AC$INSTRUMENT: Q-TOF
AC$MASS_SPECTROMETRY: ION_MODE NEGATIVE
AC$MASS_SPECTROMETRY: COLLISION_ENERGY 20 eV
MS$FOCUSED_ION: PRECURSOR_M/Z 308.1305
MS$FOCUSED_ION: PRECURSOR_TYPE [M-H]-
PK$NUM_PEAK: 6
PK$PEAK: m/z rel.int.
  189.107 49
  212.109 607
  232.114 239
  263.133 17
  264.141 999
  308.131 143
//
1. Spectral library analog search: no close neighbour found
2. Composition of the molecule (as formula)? C16H20FNO4
3. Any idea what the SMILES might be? COC1(C(=O)Nc2ccc(CC(=O)O)c(F)c2)CCCCC1
